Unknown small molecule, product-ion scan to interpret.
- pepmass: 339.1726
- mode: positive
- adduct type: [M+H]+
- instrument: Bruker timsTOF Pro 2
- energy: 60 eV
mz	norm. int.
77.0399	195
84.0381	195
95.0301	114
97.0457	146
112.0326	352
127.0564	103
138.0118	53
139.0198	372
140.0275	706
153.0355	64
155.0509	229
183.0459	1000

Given [M+H]+, one obtains M = 339.1726 - 1.0073 = 338.1653 Da.
We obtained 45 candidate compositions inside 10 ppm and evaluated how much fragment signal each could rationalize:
C14H24F2N2O5 0.0 ppm, 100%
C10H23FN8O2S +1.3 ppm, 98%
C17H23FN2O4 +3.4 ppm, 100%
C15H25F3N2OS +4.0 ppm, 100%
C22H23FO2 -8.5 ppm, 100%
C17H23FN2O4 or C22H23FO2? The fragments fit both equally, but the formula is C17H23FN2O4 (+3.4 ppm, RDBE 7).
Explaining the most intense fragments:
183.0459 C9H8FO3+, loss of C8H16N2O
155.0509 C8H8FO2+, loss of C9H16N2O2
140.0275 C7H5FO2+, loss of C10H19N2O2
139.0198 C7H4FO2+, loss of C10H20N2O2
112.0326 C6H5FO+, loss of C11H19N2O3
Which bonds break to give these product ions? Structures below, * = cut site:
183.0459 *C(=O)c1cc(OC)c(OC)cc1F
155.0509 *c1cc(OC)c(OC)cc1F
On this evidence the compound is 6-(2-fluoro-4,5-dimethoxybenzoyl)-4-methyl-octahydro-2H-pyrido[4,3-b][1,4]oxazine (C17H23FN2O4), SMILES COc1cc(F)c(C(=O)N2CCC3OCCN(C)C3C2)cc1OC.
